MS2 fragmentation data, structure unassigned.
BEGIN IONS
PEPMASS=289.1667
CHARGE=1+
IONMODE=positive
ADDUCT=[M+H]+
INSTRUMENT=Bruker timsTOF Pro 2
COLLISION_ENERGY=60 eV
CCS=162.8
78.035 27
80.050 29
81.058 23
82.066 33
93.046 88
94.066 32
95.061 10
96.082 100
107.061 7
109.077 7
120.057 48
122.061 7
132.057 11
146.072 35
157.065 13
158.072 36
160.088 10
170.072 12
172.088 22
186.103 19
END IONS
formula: C15H20N4O2
smiles: CCOCC(=O)N1CCC(c2nnc3ccccn23)CC1
name: 2-ethoxy-1-(4-{[1,2,4]triazolo[4,3-a]pyridin-3-yl}piperidin-1-yl)ethan-1-one
